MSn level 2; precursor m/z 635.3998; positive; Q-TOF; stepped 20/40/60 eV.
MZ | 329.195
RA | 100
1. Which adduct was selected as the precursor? [2M+Na]+
2. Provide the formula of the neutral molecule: C16H26N4O2
3. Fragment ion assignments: 329.195 C16H26N4NaO2+
